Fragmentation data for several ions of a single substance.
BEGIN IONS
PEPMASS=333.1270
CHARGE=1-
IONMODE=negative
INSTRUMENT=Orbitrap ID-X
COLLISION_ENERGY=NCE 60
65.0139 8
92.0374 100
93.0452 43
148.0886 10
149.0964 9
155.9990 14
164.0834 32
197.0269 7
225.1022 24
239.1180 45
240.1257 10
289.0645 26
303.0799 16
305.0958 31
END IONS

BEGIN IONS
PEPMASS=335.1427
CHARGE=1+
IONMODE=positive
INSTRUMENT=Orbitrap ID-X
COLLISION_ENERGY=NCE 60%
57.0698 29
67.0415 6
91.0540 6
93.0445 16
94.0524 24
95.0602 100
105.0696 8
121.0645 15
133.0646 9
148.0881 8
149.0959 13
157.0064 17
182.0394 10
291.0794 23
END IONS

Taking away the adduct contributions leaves 334.1343 from 333.1270 as [M-H]-, 334.1354 from 335.1427 as [M+H]+.
Formula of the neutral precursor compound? C17H22N2O3S. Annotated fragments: from the [M-H]- precursor, 305.0958 C15H17N2O3S-; 303.0799 C15H15N2O3S-; 289.0645 C14H13N2O3S-; 93.0452 C5H5N2-; 92.0374 C5H4N2-. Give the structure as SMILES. CCOc1ccc(C(C)(C)C)cc1S(=O)(=O)Nc1ccncc1. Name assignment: 5-tert-Butyl-2-ethoxy-N-pyridin-4-yl-benzenesulfonamide.
